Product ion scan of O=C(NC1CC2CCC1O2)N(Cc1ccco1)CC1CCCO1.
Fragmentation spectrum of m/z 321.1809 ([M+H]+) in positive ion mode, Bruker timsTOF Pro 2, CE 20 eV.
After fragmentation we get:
tall: [81.034 [C5H5O+]; 182.118 [C10H16NO2+]; 194.118 [C11H16NO2+]]
medium: [114.092 [C6H12NO+]; 321.182 [C17H25N2O4+]]
